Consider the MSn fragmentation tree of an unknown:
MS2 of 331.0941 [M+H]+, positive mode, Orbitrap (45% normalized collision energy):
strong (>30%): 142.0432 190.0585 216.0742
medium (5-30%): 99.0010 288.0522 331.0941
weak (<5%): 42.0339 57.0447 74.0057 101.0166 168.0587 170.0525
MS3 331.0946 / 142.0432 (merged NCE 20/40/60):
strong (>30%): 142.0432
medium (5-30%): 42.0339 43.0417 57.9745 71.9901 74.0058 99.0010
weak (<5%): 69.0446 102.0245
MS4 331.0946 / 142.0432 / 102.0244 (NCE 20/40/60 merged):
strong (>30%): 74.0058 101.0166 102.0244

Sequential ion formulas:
C12H14F3N6S+, minus C7H6F3N3 gives C5H8N3S+, minus C2H2N gives C3H6N2S+
{"formula": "C12H13F3N6S", "smiles": "Cc1nnc(N2CCN(c3nccc(C(F)(F)F)n3)CC2)s1"}
